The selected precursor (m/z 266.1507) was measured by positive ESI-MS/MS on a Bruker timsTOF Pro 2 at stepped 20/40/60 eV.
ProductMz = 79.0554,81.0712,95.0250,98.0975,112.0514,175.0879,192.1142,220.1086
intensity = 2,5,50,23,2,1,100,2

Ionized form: [M+H]+
How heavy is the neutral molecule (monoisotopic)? 265.1426
Molecular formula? C13H19N3O3
Structure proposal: CCOC(=O)C1(NC(=O)c2cc[nH]n2)CCCCC1
